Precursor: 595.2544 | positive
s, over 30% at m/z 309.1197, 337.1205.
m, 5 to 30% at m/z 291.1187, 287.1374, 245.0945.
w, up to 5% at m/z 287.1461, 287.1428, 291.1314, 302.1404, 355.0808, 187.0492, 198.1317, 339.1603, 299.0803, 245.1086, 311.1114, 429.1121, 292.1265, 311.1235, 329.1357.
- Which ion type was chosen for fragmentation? [2M+Na]+
- What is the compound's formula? C16H18N2O3
- Report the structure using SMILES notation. CC(C)Oc1ccccc1NC(=O)c1ccn(C)c(=O)c1
- Instrument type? Bruker timsTOF Pro 2
- Energy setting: 40 eV
- Collision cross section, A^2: 241.1
